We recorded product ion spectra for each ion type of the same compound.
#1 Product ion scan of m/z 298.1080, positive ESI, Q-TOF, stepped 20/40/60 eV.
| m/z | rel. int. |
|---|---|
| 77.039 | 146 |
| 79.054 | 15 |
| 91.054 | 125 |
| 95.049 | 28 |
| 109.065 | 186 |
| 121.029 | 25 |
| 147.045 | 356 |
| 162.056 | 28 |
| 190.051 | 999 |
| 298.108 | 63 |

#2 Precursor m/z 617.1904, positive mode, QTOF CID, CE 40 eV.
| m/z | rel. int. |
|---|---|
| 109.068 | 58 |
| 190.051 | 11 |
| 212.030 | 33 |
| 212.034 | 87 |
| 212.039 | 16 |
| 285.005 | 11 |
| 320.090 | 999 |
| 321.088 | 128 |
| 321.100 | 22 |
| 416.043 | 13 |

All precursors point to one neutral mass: 297.1007 from 298.1080 as [M+H]+, 297.1006 from 617.1904 as [2M+Na]+.
Write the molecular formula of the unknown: C17H15NO4. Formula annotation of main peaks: from the [2M+Na]+ precursor, 320.090 C17H15NNaO4+; 212.030 C10H7NNaO3+. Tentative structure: Cc1ccc(C(C)NC(=O)c2cc(=O)c3ccccc3o2)o1.
